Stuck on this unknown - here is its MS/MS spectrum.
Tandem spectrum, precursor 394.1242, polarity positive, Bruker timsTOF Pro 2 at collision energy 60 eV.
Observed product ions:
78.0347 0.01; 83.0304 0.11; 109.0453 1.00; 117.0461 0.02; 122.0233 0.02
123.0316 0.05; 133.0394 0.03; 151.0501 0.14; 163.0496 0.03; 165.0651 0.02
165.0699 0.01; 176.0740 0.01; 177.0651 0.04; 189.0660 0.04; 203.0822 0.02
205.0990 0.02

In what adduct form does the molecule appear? [M+H]+. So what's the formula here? C18H20FN3O4S. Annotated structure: O=C(O)c1ccc(N2CCC(NS(=O)(=O)Cc3ccc(F)cc3)CC2)nc1.
